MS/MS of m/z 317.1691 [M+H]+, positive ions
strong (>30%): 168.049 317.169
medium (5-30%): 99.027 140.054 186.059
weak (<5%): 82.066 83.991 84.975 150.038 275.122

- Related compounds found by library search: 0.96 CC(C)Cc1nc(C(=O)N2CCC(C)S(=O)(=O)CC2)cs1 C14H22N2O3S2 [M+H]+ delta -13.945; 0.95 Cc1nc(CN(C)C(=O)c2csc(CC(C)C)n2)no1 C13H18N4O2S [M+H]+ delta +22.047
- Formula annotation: C18H24N2OS
- Note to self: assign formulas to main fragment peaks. 168.049 C8H10NOS+; 140.054 C7H10NS+
- State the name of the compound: N-methyl-2-(2-methylpropyl)-N-[2-(propan-2-yl)phenyl]-1,3-thiazole-4-carboxamide
- SMILES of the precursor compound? CC(C)Cc1nc(C(=O)N(C)c2ccccc2C(C)C)cs1
- Which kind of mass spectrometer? Bruker timsTOF Pro 2
- Energy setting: stepped 20/40/60 eV
